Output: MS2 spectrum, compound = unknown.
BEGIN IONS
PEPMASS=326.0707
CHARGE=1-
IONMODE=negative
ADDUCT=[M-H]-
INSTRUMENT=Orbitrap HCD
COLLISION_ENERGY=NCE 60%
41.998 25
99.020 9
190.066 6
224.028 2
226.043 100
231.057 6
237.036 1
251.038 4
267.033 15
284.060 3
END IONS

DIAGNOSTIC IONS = 41.998 = cyanate
FORMULA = C17H14ClN3O2
SMILES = CC(=O)NNC(=O)c1[nH]c2ccc(Cl)cc2c1-c1ccccc1
NAME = N'-acetyl-5-chloro-3-phenyl-1H-indole-2-carbohydrazide
